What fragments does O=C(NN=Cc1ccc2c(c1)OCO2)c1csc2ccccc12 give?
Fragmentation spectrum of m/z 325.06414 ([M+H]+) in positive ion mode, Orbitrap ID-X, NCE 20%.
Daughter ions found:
135.02619:5 148.03907:44 161.00544:20 174.05474:9 178.03205:5 191.04495:13 203.02726:3 325.06393:100
